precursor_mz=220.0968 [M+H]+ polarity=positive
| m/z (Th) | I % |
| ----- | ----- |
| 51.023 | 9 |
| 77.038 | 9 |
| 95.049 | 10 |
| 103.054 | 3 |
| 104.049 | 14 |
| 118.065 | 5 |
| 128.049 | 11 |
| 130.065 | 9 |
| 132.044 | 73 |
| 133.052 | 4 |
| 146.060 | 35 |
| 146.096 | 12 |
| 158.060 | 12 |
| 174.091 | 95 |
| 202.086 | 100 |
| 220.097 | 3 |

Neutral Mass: 219.0895
Formula: C12H13NO3
Fragments: 202.086 C12H12NO2+; 174.091 C11H12NO+; 146.060 C9H8NO+; 132.044 C8H6NO+; 104.049 C7H6N+
Diagnostic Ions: 77.038 = phenyl
Groups: carboxylic acid; lactam; benzene ring
Smiles: c1ccc2c(c1)NC(=O)C(CCC(=O)O)C2
Instrument: Orbitrap ID-X, MSn scans merged into one pseudo-MS2
Collision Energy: NCE 15/20/40/60 merged
